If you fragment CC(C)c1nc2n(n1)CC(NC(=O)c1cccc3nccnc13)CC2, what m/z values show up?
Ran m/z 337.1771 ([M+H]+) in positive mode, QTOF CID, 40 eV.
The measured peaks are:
122.0718:3 125.0953:3 129.0451:21 138.1030:4 149.0950:2 152.1186:2 156.0561:7 157.0401:100 164.1186:34 182.1292:18 337.1778:3
Collision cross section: 184.9
